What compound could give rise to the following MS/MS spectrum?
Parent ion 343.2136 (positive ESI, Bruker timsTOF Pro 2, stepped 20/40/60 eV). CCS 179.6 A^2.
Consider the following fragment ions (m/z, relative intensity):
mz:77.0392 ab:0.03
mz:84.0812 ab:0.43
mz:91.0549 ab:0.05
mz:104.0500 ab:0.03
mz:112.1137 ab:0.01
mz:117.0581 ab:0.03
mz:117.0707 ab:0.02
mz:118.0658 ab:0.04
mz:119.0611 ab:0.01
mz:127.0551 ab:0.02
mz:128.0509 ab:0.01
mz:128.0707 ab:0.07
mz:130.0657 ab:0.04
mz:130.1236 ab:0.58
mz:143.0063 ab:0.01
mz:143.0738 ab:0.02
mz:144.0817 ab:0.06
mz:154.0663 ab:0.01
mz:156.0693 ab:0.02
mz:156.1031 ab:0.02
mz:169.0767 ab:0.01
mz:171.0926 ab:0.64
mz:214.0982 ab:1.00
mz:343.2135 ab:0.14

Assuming [M+H]+, what neutral mass results? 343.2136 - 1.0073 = 342.2063 Da.
Mass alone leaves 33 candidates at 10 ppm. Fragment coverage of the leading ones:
C10H28FN8O2P +1.9 ppm, 90%
C19H26N4O2 +2.2 ppm, 99%
C9H24F2N10O2 +3.4 ppm, 90%
C11H30N6O4S +4.1 ppm, 64%
Top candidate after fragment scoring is C19H26N4O2 at +2.2 ppm with RDBE 9.
Explaining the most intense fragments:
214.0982 C12H12N3O+, loss of C7H15NO
171.0926 C11H11N2+, loss of C8H16N2O2
130.1236 C7H16NO+, loss of C12H11N3O
128.0707 C6H10NO2+, loss of C13H17N3
84.0812 C5H10N+, loss of C14H17N3O2; tetrahydropyridinium (piperidine type)
77.0392 C6H5+, loss of C13H22N4O2; phenyl
Substructures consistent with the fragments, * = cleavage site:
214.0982 *C(=O)NCCc1ccn(-c2ccccc2)n1
171.0926 *CCc1ccn(-c2ccccc2)n1
130.1236 *N1CCCC(OCC)C1
128.0707 *OC1CCCN(C(*)=O)C1
Confirmed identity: 3-ethoxy-N-[2-(1-phenyl-1H-pyrazol-3-yl)ethyl]piperidine-1-carboxamide, C19H26N4O2, N1(C(=O)NCCc2ccn(-c3ccccc3)n2)CCCC(OCC)C1
